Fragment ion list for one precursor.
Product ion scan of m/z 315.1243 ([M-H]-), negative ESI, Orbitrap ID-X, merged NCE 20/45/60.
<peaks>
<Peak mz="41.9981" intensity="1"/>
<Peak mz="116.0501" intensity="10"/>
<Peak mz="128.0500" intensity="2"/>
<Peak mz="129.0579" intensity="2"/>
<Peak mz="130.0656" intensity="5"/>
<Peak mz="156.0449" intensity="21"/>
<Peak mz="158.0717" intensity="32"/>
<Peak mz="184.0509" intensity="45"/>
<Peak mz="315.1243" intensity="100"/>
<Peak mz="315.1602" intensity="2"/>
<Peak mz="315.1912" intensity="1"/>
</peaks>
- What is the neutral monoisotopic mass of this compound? 316.1324
- Annotated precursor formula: C19H15N4O-
- Give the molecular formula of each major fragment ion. 184.0509 C10H6N3O-, 158.0717 C9H8N3-, 156.0449 C10H6NO-, 130.0656 C9H8N-, 116.0501 C8H6N-
- Which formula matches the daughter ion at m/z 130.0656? C9H8N-
- Lost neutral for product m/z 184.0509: C9H9N
- So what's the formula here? C19H16N4O
- Ring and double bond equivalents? 14
- Detected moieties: amide; benzene ring; indole; pyrazole
- SMILES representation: O=C(Cn1ccc2ccccc21)Nc1ccc(-c2ccn[nH]2)cc1
